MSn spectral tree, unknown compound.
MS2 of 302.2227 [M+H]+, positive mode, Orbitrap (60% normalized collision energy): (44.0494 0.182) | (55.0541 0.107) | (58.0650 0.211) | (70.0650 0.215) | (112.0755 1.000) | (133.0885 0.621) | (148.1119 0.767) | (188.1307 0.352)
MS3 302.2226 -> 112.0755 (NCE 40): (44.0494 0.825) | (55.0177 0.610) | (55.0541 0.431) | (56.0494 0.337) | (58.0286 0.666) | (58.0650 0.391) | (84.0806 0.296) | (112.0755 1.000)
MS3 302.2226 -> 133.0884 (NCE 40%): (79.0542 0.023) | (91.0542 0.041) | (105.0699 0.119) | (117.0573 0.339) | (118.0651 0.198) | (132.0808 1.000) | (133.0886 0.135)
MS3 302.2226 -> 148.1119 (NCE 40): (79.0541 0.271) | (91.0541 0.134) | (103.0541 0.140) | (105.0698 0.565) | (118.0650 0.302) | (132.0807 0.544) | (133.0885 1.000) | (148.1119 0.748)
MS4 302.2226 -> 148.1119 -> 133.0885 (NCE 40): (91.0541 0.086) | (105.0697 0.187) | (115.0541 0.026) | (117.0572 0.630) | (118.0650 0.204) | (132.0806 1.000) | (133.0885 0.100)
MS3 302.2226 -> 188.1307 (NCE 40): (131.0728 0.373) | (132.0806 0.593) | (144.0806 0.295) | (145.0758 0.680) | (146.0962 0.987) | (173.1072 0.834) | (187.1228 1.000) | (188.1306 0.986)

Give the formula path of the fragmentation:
C18H28N3O+ -(C12H18N2)-> C6H10NO+
C18H28N3O+ -(C9H17N2O)-> C9H11N+
C18H28N3O+ -(C8H14N2O)-> C10H14N+ -(CH3)-> C9H11N+
C18H28N3O+ -(C6H12NO)-> C12H16N2+
- Which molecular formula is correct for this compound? C18H27N3O
- In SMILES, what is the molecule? Cc1cccc(N2CCN(CC3CC(=O)N(C)C3)CC2)c1C
- So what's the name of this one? 4-{[4-(2,3-dimethylphenyl)piperazin-1-yl]methyl}-1-methylpyrrolidin-2-one
